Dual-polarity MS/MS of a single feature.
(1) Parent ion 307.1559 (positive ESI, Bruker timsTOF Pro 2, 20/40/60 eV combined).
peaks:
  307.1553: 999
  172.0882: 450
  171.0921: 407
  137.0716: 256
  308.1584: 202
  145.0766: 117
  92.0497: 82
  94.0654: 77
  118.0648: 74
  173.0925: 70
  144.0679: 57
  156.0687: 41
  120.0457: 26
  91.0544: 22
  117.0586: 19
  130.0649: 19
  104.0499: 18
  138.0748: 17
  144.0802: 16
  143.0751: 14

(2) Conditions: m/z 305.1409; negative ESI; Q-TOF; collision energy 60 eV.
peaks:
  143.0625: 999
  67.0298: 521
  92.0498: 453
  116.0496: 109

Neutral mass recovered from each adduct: 306.1486 from 307.1559 as [M+H]+, 306.1482 from 305.1409 as [M-H]-.
Molecular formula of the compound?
C18H18N4O
Annotated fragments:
from the [M+H]+ precursor, 172.0882 C10H10N3+; 171.0921 C11H11N2+; 145.0766 C9H9N2+; 137.0716 C7H9N2O+; 92.0497 C6H6N+
Inferred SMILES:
Cc1ccc(C(=O)NC(C)c2ccc(-n3ccnc3)cc2)cn1
